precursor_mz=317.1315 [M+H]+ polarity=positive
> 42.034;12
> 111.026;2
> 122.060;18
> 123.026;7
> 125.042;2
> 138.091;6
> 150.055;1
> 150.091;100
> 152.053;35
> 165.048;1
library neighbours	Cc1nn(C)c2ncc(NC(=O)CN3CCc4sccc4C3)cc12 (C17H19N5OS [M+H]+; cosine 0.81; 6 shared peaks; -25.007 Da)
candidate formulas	C17H20N2O2S (-1.0 ppm), C11H23Cl2FN4O (+2.9 ppm), C10H23ClFN4O2P (+3.5 ppm); 25 CHNOPSFCl formulas within 5 ppm
formula	C17H20N2O2S
smiles	CCOc1ccc(NC(=O)CN2CCc3sccc3C2)cc1
instrument	Orbitrap ID-X
collision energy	NCE 60
